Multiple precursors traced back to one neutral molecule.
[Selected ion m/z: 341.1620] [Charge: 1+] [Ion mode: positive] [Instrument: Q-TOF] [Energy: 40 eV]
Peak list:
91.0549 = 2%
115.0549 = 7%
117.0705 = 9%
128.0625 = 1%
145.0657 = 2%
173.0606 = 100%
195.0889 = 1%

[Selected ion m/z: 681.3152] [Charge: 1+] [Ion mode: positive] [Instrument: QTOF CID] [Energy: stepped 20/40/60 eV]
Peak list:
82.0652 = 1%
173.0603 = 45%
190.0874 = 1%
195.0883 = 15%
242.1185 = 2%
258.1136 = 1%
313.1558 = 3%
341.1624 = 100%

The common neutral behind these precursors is 340.1547 from 341.1620 as [M+H]+, 340.1540 from 681.3152 as [2M+H]+.
Formula	C18H20N4O3
Fragments	from the [M+H]+ precursor, 173.0606 C11H9O2+, 117.0705 C9H9+, 115.0549 C9H7+
Smiles	c1ccc2c(C)c(C(=O)N3CCC(O)(Cn4ccnn4)C3)oc2c1C
